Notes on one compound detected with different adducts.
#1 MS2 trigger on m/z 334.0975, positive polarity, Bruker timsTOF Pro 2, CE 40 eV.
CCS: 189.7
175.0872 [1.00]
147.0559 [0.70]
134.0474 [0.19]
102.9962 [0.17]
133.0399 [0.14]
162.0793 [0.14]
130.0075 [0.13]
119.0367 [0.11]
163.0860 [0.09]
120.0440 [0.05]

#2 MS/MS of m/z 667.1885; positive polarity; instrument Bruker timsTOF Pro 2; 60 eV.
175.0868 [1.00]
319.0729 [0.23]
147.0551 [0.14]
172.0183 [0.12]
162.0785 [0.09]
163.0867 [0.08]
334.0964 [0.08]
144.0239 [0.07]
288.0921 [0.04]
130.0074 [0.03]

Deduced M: 333.0902 from 334.0975 as [M+H]+, 333.0906 from 667.1885 as [2M+H]+.
Which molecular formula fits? C14H15N5O3S. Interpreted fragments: from the [M+H]+ precursor, 175.0872 C10H11N2O+; 147.0559 C8H7N2O+; 134.0474 C5H4N5+; 133.0399 C7H5N2O+; 130.0075 C3H4N3OS+. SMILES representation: CCOc1ccc(-c2noc(Cn3cnnc3S(C)=O)n2)cc1.
